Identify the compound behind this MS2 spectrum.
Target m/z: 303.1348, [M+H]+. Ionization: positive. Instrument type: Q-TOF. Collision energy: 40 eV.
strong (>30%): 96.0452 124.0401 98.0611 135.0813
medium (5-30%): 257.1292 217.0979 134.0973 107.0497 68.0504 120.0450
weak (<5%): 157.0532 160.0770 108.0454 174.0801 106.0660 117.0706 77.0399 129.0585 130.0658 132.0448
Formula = C16H18N2O4
Name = 2-[4-(2,4-dimethyl-1,3-oxazole-5-amido)phenyl]-2-methylpropanoic acid
Smiles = Cc1nc(C)c(C(=O)Nc2ccc(C(C)(C)C(=O)O)cc2)o1
